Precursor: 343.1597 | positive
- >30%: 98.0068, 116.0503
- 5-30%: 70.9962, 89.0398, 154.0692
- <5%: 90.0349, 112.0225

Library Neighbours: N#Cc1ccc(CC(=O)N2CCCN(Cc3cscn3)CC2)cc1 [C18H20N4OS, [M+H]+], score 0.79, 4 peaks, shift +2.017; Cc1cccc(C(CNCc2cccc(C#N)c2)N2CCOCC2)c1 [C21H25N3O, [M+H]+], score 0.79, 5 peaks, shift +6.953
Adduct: [M+H]+
Candidate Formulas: C15H20F6N2 (-1.9 ppm), C18H22N4OS (+2.9 ppm), C10H18F4N8O (-4.5 ppm), C15H20F2N4O3 (+6.1 ppm), C22H24ClF (-7.7 ppm); 55 CHNOPSFCl formulas within 10 ppm
Formula: C18H22N4OS
Smiles: CN(Cc1ccc(C#N)cc1)C(=O)NCc1csc(C(C)(C)C)n1
Instrument: Bruker timsTOF Pro 2
Collision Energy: 60 eV
Ccs: 185.4
